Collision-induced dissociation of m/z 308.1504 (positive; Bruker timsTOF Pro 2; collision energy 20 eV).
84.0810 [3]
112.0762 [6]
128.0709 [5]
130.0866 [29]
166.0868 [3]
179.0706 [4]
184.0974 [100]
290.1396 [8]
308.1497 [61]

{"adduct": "[M+H]+", "candidate_formulas": "C12H17F4N5 (+3.6 ppm), C16H21NO5 (+3.7 ppm), C9H21F4N5S (-7.3 ppm); 24 CHNOPSFCl formulas within 10 ppm", "formula": "C16H21NO5", "precursor_ion": "C16H22NO5+", "smiles": "OC(=O)C1CCCN(C(=O)CCOc2ccccc2OC)C1"}
